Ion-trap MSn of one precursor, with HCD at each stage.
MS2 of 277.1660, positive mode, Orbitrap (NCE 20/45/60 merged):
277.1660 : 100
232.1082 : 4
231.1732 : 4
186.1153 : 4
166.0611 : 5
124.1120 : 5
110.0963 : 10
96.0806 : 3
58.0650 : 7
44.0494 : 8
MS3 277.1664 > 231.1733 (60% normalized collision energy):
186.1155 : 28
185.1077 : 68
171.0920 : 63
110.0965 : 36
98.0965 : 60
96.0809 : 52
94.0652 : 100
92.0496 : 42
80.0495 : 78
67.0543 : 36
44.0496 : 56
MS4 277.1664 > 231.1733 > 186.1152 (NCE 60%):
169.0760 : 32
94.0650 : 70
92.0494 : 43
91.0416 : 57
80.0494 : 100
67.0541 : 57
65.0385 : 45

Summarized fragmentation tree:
C14H21N4O2+ -(NO2)-> C14H21N3+ -(C2H7N)-> C12H14N2+
How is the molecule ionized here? [M+H]+. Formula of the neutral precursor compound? C14H20N4O2. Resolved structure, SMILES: Cc1nc(N2CC3CCN(C)CC3C2)ccc1[N+](=O)[O-].
